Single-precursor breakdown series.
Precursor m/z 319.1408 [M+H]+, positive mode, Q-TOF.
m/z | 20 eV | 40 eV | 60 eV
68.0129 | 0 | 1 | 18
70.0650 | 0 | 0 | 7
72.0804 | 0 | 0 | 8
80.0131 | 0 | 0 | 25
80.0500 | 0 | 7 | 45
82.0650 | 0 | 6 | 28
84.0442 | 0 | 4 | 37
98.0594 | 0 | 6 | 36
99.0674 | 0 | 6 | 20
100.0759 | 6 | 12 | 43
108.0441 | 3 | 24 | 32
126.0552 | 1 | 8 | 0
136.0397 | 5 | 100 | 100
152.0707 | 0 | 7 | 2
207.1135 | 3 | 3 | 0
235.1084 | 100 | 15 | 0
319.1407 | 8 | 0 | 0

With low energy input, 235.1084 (C12H15N2O3+) is the prominent product ion; with high energy input, 136.0397 (C7H6NO2+) is.
- What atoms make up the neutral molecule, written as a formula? C15H18N4O4
- What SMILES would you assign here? Cc1noc(C2C(C)OCCN2C(=O)c2cc(C3CC3)no2)n1
- Identify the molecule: (2R,3S)-4-(3-cyclopropyl-1,2-oxazole-5-carbonyl)-2-methyl-3-(3-methyl-1,2,4-oxadiazol-5-yl)morpholine
